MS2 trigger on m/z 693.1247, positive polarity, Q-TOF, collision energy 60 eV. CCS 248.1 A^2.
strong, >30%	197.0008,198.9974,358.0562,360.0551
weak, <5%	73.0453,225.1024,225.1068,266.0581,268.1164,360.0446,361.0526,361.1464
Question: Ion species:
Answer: [2M+Na]+
Question: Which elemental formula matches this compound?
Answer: C15H14ClN3O4
Question: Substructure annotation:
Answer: amide, benzene ring, pyrrolidine, aryl chloride
Question: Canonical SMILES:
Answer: O=C(c1cc(Cl)c2c(c1)OCCO2)N1CCCC1c1ncon1
